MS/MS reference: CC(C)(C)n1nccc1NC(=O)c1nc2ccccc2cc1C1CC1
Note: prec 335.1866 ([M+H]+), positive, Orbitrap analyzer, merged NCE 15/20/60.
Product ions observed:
{"productMz": [279.124, 214.086, 196.076, 186.091, 168.081, 167.073, 57.033], "intensity": [80, 16, 3, 8, 100, 59, 2], "assignment": ["C16H15N4O+", "", "C13H10NO+", "", "C12H10N+", "C12H9N+", ""]}
